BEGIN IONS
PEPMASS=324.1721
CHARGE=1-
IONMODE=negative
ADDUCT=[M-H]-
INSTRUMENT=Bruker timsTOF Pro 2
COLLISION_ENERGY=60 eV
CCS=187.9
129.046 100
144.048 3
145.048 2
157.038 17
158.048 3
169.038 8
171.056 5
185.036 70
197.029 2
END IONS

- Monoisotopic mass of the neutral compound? 325.1790
- Precursor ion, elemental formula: C19H22N3O2-
- Which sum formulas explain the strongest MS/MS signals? 185.036 C10H5N2O2-, 171.056 C10H7N2O-, 158.048 C9H6N2O-, 157.038 C9H5N2O-, 129.046 C8H5N2-
- Annotate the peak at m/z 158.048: C9H6N2O-
- Name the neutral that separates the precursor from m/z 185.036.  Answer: C9H17N
- What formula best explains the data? C19H23N3O2
- IHD? 10
- Structural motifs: amide; methoxy; tertiary amine; benzene ring; pyridine; piperidine
- Elucidated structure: COc1ccc(NC(=O)C2CCN(C3CC3)CC2)c2cccnc12
